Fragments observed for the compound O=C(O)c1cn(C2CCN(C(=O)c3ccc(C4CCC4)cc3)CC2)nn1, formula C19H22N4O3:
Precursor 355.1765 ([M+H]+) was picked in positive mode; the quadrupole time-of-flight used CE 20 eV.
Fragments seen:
311.186 / 7 "C18H23N4O+"; 242.155 / 18 "C16H20NO+"; 176.071 / 4; 167.033 / 5; 159.081 / 100 "C11H11O+"; 131.049 / 5 "C9H7O+"
CCS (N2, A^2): 192.5
